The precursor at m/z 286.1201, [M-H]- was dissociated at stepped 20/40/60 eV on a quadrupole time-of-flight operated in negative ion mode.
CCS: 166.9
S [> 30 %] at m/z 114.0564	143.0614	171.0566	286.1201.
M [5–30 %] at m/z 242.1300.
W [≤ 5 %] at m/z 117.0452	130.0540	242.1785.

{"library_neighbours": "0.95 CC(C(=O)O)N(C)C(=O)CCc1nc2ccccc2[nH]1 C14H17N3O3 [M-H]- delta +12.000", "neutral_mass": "287.1270", "formula": "C15H17N3O3", "fragments": "242.1300 C14H16N3O-; 171.0566 C10H7N2O-; 143.0614 C9H7N2-; 117.0452 C7H5N2-; 114.0564 C5H8NO2-", "groups": "carboxylic acid, amide, benzene ring, pyrrolidine, imidazole", "smiles": "O=C(O)C1CCCN1C(=O)CCc1nc2ccccc2[nH]1"}
